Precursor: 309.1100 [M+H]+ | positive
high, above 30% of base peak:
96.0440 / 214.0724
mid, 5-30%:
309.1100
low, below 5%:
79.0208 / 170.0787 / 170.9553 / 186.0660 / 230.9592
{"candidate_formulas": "C13H21ClO6 (+0.2 ppm), C9H18Cl2N8 (-1.4 ppm), C15H12N6O2 (+1.8 ppm), C12H13FN6O3 (-1.9 ppm), C12H16ClF3N4 (+3.8 ppm); 29 CHNOPSFCl formulas within 5 ppm", "formula": "C15H12N6O2", "fragments": "214.0724 C10H8N5O+; 96.0440 C5H6NO+", "smiles": "c1(Cn2cnc3c(nnn3-c3ccccc3)c2=O)ncc(C)o1", "name": "6-[(5-methyl-1,3-oxazol-2-yl)methyl]-3-phenyl-3H,6H,7H-[1,2,3]triazolo[4,5-d]pyrimidin-7-one", "instrument": "Orbitrap ID-X", "collision_energy": "NCE 20"}
